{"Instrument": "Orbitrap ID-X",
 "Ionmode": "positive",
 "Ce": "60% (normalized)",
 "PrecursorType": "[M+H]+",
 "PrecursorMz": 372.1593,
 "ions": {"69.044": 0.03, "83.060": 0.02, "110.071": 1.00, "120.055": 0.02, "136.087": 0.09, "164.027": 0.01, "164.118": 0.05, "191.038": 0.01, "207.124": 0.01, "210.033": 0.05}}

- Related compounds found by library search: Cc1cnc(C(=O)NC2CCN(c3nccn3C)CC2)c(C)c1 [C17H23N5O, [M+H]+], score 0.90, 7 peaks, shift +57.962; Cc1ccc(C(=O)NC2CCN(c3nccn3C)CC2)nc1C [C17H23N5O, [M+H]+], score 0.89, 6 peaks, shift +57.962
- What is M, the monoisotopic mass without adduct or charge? 371.1528
- Best-fit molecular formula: C17H21N7OS
- Molecular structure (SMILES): Cn1cc(-c2nc(C(=O)NC3CCN(c4nccn4C)CC3)cs2)cn1
